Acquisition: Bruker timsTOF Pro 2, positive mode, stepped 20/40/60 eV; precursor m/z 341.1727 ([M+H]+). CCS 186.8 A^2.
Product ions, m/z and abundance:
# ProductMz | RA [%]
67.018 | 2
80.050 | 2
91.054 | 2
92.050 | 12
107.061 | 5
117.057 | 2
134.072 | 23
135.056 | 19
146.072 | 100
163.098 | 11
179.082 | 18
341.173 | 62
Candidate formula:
C17H20N6O2
Structure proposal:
Cc1ccc2nnc(CNC(=O)c3n[nH]c4c3CC(C)OC4C)n2c1
